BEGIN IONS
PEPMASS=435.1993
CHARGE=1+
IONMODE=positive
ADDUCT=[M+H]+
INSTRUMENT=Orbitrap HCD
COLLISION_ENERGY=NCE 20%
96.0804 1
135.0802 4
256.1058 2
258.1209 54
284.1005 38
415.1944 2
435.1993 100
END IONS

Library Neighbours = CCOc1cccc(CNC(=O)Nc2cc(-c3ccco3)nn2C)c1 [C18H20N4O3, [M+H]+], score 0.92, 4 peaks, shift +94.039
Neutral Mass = 434.1930
Formula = C22H25F3N4O2
Smiles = COc1ccc(CCNC(=O)N2CCC3CN(c4ccc(C(F)(F)F)cn4)CC32)cc1
